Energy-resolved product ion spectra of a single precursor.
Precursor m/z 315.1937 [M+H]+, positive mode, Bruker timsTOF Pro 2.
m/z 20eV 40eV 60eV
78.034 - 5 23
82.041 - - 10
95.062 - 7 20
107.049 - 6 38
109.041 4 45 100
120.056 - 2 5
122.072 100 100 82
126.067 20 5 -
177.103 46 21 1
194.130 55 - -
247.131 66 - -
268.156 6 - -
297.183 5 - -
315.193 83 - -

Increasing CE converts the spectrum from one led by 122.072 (C6H8N3+) to one led by 109.041 (C5H5N2O+).
{"fragments": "247.131 C11H15N6O+; 194.130 C10H16N3O+; 177.103 C10H13N2O+; 126.067 C5H8N3O+; 122.072 C6H8N3+; 109.041 C5H5N2O+; 78.034 C5H4N+", "formula": "C16H22N6O", "smiles": "Cc1cc(C(=O)NC2(c3nnc[nH]3)CCC2)nn1C(C)C1CC1", "name": "1-(1-cyclopropylethyl)-5-methyl-N-[1-(4H-1,2,4-triazol-3-yl)cyclobutyl]-1H-pyrazole-3-carboxamide"}
